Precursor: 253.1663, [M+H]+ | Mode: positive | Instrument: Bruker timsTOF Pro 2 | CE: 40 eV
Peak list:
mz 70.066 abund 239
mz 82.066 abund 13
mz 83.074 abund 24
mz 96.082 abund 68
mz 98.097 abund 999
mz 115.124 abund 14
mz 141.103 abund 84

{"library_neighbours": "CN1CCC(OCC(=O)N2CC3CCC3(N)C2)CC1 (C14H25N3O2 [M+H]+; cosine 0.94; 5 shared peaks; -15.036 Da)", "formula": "C12H20N4O2", "fragments": "141.103 C7H13N2O+, 98.097 C6H12N+, 96.082 C6H10N+, 70.066 C4H8N+", "smiles": "Cc1noc(C)c1NC(=O)NC1CCN(C)CC1", "name": "3-(3,5-dimethyl-1,2-oxazol-4-yl)-1-(1-methylpiperidin-4-yl)urea"}
